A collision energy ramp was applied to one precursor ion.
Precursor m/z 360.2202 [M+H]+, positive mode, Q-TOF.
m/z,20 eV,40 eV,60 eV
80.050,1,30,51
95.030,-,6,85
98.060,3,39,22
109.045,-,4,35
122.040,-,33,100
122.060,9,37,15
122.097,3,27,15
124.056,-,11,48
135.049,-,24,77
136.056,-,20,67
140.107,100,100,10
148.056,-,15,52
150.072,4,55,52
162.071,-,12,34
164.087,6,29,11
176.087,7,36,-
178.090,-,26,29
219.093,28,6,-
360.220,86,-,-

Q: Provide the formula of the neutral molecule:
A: C19H26FN5O
Q: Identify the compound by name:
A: 4-(3-fluorophenyl)-2-methyl-1-[1-(3-methylbutyl)-1H-1,2,3-triazole-4-carbonyl]piperazine
Q: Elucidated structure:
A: CC(C)CCn1cc(C(=O)N2CCN(c3cccc(F)c3)CC2C)nn1
